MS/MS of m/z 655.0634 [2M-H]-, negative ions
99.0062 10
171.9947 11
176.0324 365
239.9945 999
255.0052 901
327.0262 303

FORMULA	C10H11F3N2O5S
PRECURSOR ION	C20H21F6N4O10S2-
SMILES	FC(F)(F)COc1ccc(S(=O)(=O)NC(C)C(=O)O)cn1
INSTRUMENT	Bruker timsTOF Pro 2
COLLISION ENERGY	60 eV
CCS	223.1
